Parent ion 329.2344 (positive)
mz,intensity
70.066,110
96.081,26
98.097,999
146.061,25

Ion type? [M+H]+. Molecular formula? C19H28N4O. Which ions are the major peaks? 98.097 C6H12N+, 70.066 C4H8N+. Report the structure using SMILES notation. COc1ccc(CN2CCN(C3CCCN(C)C3)CC2)cc1C#N. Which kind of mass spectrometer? Bruker timsTOF Pro 2. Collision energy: 40 eV. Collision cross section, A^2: 190.8.
